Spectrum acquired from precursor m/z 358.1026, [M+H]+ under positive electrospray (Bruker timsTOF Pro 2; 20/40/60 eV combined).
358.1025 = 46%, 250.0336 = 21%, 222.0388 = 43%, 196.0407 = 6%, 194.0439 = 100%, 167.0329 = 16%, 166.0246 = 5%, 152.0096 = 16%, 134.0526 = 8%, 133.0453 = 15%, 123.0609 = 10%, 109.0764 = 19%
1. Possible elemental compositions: C12H24ClN3O3S2 (+1.6 ppm), C18H16FN3O2S (+1.7 ppm), C14H25Cl2NO3S (+5.9 ppm); 102 CHNOPSFCl formulas within 10 ppm
2. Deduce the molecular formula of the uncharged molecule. C18H16FN3O2S
3. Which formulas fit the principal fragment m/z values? 250.0336 C12H9FNO2S+, 222.0388 C11H9FNOS+, 194.0439 C10H9FNS+
4. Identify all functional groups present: amide, benzene ring, pyridine, thiazole, aryl fluoride
5. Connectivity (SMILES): Cc1cccnc1NC(=O)Cn1c(-c2ccc(F)cc2)c(C)sc1=O
